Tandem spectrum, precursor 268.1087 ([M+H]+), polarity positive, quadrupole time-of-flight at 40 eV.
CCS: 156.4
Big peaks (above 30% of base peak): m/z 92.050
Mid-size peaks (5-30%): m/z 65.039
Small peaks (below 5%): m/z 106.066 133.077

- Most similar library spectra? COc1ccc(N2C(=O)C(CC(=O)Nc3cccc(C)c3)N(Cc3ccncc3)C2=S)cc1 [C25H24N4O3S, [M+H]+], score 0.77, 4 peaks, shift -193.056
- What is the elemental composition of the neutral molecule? C15H13N3O2
- Identify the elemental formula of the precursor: C15H14N3O2+
- Major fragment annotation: 133.077 C8H9N2+; 92.050 C6H6N+
- Functional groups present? amide, benzene ring, pyridine
- SMILES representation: Cc1cccc(C(=O)N(C)c2nc3ccccc3o2)n1
- Compound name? N-(1,3-benzoxazol-2-yl)-N,6-dimethylpyridine-2-carboxamide
